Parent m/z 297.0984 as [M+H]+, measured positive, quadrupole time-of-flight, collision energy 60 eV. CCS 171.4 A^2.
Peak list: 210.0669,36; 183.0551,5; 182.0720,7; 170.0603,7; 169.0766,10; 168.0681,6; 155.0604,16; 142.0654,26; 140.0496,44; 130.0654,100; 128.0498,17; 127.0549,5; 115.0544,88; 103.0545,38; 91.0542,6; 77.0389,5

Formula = C15H12N4O3
Smiles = Cn1c(=O)[nH]c(=O)c2nc(C=Cc3ccccc3)c(O)nc21
